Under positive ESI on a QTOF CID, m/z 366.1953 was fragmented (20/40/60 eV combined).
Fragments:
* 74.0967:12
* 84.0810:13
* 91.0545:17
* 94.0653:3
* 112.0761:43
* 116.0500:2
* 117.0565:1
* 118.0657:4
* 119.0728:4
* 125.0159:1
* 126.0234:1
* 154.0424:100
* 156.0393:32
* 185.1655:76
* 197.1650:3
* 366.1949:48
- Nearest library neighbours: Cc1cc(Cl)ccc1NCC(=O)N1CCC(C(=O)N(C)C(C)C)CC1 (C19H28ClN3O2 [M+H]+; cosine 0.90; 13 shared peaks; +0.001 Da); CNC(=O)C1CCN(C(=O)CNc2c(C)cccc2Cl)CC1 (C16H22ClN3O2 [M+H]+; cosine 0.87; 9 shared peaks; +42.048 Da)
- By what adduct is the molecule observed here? [M+H]+
- Write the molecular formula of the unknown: C19H28ClN3O2
- Give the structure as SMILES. Cc1ccc(Cl)c(NCC(=O)N2CCC(C(=O)N(C)C(C)C)CC2)c1
- Known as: 1-{2-[(2-chloro-5-methylphenyl)amino]acetyl}-N-methyl-N-(propan-2-yl)piperidine-4-carboxamide
